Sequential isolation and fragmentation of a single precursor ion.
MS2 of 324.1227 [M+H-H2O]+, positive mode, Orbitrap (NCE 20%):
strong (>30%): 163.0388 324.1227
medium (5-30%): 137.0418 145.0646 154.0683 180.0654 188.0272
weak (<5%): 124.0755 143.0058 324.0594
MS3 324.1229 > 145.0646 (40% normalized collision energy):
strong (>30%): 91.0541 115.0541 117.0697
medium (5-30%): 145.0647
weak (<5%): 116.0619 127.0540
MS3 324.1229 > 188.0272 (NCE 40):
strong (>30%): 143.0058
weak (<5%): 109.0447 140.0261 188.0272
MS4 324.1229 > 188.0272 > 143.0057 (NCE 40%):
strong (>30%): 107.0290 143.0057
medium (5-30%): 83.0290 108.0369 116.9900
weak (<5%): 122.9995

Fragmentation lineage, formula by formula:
C19H18NO4+ -(C9H9NO3)-> C10H9O+
Empirical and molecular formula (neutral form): C19H19NO5
Q: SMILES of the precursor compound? COC(=O)c1ccc(C(=O)NCC2(O)CCOc3ccccc32)cc1
